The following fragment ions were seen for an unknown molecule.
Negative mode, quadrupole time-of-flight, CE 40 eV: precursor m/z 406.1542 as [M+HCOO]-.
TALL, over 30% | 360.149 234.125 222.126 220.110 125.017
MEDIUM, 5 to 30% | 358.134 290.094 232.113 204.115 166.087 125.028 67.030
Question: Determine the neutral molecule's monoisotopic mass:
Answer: 361.1557
Question: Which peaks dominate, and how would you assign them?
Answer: 360.149 C19H23ClN3O2-, 234.125 C12H16N3O2-, 222.126 C11H16N3O2-, 166.087 C9H12NO2-, 125.017 C7H6Cl-, 67.030 C3H3N2-
Question: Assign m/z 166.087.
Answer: C9H12NO2-
Question: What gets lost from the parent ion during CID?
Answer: CH2O2 (formic acid from the adduct) to 360.149
Question: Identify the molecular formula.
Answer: C19H24ClN3O2
Question: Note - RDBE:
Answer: 9
Question: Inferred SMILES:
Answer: O=C(CCCc1ccccc1Cl)NC1CC(Cn2cccn2)CC1O
Question: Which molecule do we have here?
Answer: rac-4-(2-chlorophenyl)-N-[(1R,2R)-2-hydroxy-4-[(1H-pyrazol-1-yl)methyl]cyclopentyl]butanamide
